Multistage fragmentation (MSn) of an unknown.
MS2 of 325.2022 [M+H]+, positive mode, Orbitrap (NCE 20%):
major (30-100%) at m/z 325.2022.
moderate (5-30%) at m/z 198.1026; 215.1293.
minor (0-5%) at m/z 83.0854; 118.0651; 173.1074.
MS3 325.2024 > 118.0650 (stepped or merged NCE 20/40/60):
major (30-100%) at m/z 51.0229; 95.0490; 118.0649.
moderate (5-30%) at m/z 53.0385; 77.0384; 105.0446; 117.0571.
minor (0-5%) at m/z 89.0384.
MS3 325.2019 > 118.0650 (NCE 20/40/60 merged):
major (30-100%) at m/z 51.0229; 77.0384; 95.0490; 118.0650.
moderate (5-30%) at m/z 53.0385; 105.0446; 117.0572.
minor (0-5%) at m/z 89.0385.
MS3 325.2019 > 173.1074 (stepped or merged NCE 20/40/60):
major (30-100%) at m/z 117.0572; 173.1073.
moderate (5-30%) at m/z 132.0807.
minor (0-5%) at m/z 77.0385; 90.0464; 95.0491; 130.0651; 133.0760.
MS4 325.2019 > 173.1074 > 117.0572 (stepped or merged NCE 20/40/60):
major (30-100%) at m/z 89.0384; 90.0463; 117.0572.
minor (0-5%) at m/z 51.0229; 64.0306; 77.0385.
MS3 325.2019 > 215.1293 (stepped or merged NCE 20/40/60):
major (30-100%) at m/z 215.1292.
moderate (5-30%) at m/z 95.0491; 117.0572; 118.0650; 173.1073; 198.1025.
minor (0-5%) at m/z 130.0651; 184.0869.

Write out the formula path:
C19H25N4O+ -(C8H12N2O)-> C11H13N2+
C19H25N4O+ -(C7H10O)-> C12H15N4+
{"formula": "C19H24N4O", "smiles": "Cc1nn(-c2ccccc2)c(C)c1C=NNC(=O)C1CCCCC1"}
